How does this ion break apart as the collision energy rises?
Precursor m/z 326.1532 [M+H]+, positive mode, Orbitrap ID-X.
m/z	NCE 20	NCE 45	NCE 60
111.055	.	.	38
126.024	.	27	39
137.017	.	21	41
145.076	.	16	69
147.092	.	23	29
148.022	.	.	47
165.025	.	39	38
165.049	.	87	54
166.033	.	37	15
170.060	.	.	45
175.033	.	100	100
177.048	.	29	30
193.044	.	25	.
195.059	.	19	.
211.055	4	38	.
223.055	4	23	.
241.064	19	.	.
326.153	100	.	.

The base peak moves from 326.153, C15H24N3O3S+, at the lowest energy to 175.033, C9H7N2S+, at the highest.
{"fragments": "241.064 C10H13N2O3S+, 223.055 C10H11N2O2S+, 211.055 C9H11N2O2S+, 195.059 C9H11N2OS+, 193.044 C9H9N2OS+, 177.048 C9H9N2S+, 175.033 C9H7N2S+, 165.049 C8H9N2S+", "formula": "C15H23N3O3S", "smiles": "O=S(=O)(c1cccnc1N1CCC(CO)C1)N1CCCCC1"}
